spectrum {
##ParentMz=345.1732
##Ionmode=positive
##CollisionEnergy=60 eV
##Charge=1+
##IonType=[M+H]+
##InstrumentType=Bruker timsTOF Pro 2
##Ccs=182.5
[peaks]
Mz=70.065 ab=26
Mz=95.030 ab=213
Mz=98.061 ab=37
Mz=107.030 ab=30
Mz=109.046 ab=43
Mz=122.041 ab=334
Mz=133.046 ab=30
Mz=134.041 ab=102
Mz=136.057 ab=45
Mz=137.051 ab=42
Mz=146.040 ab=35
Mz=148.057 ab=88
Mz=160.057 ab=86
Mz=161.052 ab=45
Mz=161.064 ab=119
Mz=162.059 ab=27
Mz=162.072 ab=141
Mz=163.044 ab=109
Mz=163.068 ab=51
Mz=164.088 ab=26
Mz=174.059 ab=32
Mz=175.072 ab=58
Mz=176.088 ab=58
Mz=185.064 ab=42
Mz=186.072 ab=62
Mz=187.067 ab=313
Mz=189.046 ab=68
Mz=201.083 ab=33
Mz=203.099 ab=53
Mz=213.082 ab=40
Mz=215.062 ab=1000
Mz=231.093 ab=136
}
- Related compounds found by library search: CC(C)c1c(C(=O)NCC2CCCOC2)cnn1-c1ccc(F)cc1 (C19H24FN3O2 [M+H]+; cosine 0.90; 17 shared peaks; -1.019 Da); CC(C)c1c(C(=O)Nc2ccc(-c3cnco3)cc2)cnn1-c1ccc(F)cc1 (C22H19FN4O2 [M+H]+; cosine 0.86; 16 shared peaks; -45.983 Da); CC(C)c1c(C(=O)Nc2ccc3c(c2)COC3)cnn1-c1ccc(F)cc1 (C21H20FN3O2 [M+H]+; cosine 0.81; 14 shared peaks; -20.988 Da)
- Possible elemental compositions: C18H21FN4O2 (+3.1 ppm), C12H23F3N4O4 (-3.5 ppm), C15H22F6N2 (-8.1 ppm), C23H21FN2 (-8.6 ppm); 52 CHNOPSFCl formulas within 10 ppm
- Predicted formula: C18H21FN4O2
- Main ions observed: 231.093 C13H12FN2O+; 215.062 C12H8FN2O+; 203.099 C12H12FN2+; 189.046 C10H6FN2O+; 187.067 C11H8FN2+; 186.072 C12H9FN+; 163.068 C9H8FN2+; 95.030 C6H4F+
- Functional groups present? amide; benzene ring; pyrrolidine; pyrazole; aryl fluoride
- Deduced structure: CC(C)c1c(C(=O)N2CCC(C(N)=O)C2)cnn1-c1ccc(F)cc1
